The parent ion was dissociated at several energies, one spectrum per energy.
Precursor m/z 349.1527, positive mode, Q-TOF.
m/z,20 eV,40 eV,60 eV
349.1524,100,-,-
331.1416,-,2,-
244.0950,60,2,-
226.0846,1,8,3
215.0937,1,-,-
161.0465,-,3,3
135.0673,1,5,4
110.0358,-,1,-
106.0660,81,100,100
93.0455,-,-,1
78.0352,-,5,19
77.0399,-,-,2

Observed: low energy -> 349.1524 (C17H17N8O+) base peak; high energy -> 106.0660 (C7H8N+) base peak.
1. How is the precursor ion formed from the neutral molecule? [M+H]+
2. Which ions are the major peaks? 244.0950 C10H10N7O+, 106.0660 C7H8N+, 78.0352 C5H4N+
3. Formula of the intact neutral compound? C17H16N8O
4. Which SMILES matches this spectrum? Cc1ccnc2nc(C(=O)Nc3ccn(CCc4ccccn4)n3)nn12
